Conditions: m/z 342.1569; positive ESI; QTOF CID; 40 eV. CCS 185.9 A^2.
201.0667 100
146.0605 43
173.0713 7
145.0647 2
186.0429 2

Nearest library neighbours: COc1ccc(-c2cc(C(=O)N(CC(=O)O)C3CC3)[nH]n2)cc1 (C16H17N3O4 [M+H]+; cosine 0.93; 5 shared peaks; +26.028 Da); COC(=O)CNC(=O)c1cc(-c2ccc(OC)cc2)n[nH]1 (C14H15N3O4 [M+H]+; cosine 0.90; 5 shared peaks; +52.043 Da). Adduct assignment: [M+H]+. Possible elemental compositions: C17H19N5O3 (+2.4 ppm), C9H20F5N5O3 (+2.9 ppm), C9H24ClN9OS (-4.9 ppm), C11H20N9O2P (+5.5 ppm); 43 CHNOPSFCl formulas within 10 ppm. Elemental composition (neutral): C17H19N5O3. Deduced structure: n1oc(CN(C)C(=O)c2cc(-c3ccc(OC)cc3)n[nH]2)nc1CC.
